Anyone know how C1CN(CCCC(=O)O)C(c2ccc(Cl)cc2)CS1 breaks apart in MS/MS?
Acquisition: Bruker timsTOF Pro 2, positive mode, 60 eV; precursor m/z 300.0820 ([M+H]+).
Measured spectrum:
- abundant [above 30% of base peak]: 134.0190 [C8H6S+] 98.0602 [C5H8NO+]
- less abundant [5-30%]: 133.0113 [C8H5S+] 87.0441 [C4H7O2+] 70.0651 [C4H8N+] 125.0159 [C7H6Cl+] 69.0337 [C4H5O+]
CCS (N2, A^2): 163.2
